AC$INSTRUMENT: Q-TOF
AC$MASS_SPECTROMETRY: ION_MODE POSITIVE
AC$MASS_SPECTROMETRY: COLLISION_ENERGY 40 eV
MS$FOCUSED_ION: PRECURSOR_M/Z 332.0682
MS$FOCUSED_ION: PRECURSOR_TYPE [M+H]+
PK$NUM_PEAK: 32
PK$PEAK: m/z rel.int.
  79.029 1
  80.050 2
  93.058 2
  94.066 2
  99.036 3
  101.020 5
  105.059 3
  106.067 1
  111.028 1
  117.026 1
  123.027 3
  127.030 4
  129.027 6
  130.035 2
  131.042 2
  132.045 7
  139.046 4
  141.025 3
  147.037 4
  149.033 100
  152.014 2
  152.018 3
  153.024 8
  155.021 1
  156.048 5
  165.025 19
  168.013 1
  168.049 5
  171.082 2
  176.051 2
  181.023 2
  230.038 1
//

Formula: C13H12F3N3O2S
Groups: amide, benzene ring, pyrazole, trifluoromethyl
Name: N-(3-methanesulfinylphenyl)-2-[3-(trifluoromethyl)-1H-pyrazol-1-yl]acetamide
Smiles: CS(=O)c1cccc(NC(=O)Cn2ccc(C(F)(F)F)n2)c1
